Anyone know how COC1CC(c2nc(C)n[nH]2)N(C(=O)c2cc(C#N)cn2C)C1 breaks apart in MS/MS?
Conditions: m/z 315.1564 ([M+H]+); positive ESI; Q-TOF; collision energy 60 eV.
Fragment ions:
strong (>30%): 133.040 [C7H5N2O+] 78.034 [C5H4N+] 105.045 [C6H5N2+] 110.072 [C5H8N3+]
medium (5-30%): 134.072 [C7H8N3+] 131.060 [C8H7N2+] 103.029 [C6H3N2+]
weak (<5%): 119.060 [C7H7N2+] 70.029 [C3H4NO+] 69.045 64.018
CCS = 181.0
